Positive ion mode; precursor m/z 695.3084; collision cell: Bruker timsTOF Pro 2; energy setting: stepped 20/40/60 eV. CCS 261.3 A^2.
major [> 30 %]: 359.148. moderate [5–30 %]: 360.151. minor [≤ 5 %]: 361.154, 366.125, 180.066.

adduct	[2M+Na]+
formula	C19H20N4O2
precursor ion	C38H40N8NaO4+
